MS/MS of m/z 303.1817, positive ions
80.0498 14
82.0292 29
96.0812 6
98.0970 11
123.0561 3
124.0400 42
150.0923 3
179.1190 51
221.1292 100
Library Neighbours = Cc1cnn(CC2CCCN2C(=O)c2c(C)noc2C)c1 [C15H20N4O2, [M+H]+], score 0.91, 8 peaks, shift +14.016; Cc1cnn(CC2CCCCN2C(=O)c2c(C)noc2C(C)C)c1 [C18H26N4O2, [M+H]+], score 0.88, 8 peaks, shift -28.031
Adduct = [M+H]+
Formula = C16H22N4O2
Fragments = 221.1292 C12H17N2O2+, 179.1190 C10H15N2O+, 124.0400 C6H6NO2+, 98.0970 C6H12N+, 96.0812 C6H10N+, 82.0292 C4H4NO+, 80.0498 C5H6N+
Groups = amide; piperidine; pyrazole
Smiles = Cc1cnn(CC2CCCCN2C(=O)c2c(C)noc2C)c1
Instrument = Bruker timsTOF Pro 2
Collision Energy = 40 eV
Ccs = 171.4
